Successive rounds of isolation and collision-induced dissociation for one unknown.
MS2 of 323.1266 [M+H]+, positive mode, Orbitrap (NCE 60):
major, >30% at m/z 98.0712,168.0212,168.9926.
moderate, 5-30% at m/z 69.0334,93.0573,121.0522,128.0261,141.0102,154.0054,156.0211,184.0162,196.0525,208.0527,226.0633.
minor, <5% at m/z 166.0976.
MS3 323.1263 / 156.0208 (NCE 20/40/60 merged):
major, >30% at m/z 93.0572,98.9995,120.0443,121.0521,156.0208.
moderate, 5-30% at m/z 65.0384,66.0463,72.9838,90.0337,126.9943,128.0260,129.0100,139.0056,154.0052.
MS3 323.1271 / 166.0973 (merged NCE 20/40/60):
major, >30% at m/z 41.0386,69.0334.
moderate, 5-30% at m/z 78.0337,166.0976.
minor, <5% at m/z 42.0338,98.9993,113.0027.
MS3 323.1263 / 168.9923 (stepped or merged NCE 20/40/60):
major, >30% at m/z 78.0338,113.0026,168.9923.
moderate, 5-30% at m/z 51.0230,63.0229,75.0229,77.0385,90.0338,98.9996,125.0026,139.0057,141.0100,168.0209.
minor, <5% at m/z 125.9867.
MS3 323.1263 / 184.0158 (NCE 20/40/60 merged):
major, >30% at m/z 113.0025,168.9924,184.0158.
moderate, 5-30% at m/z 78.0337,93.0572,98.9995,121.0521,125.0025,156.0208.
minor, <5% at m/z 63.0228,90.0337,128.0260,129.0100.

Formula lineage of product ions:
C15H20ClN4O2+, minus C8H13N3O gives C7H7ClNO+
C15H20ClN4O2+, minus C7H8ClNO gives C8H12N3O+
C15H20ClN4O2+, minus C8H16N3 gives C7H4ClNO2+
C15H20ClN4O2+, minus C7H13N3 gives C8H7ClNO2+
{"formula": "C15H19ClN4O2", "smiles": "COc1ccc(Cl)cc1NC(=O)C(C)Cn1nc(C)nc1C"}
